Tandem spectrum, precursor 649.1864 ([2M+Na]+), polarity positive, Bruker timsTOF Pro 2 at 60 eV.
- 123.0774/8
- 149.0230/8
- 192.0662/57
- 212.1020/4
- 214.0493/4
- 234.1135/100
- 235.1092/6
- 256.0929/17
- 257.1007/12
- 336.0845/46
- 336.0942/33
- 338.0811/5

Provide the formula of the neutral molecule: C14H19NO5S. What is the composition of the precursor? C28H38N2NaO10S2+. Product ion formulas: 256.0929 C13H15NNaO3+, 149.0230 C8H5O3+. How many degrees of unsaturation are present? 6. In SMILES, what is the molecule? CC(C)N(CCS(C)(=O)=O)C(=O)c1ccc(C(=O)O)cc1. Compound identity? 4-[(2-methanesulfonylethyl)(propan-2-yl)carbamoyl]benzoic acid.
